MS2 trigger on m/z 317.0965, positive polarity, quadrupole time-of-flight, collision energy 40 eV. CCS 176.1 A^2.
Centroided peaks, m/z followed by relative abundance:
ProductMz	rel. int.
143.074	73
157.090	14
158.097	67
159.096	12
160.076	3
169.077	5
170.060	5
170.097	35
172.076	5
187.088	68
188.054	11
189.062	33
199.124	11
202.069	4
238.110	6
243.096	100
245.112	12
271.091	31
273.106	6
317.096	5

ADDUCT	[M+H]+
NEUTRAL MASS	316.0882
PRECURSOR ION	C16H17N2O3S+
FORMULA	C16H16N2O3S
RDBE	10
SMILES	Cc1cc(C(=O)NC2(C(=O)O)CCSC2)c2ccccc2n1
NAME	3-(2-methylquinoline-4-amido)thiolane-3-carboxylic acid
